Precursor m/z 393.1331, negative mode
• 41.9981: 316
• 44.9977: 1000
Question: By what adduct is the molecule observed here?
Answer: [M+HCOO]-
Question: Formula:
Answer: C17H21ClN4O2
Question: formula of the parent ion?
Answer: C18H22ClN4O4-
Question: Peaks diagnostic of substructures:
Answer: 41.9981 = cyanate
Question: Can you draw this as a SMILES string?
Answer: Cc1[nH]ncc1CNC(=O)c1cnc(OC2CCCCC2)c(Cl)c1
Question: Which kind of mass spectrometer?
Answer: Orbitrap ID-X
Question: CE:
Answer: NCE 60%
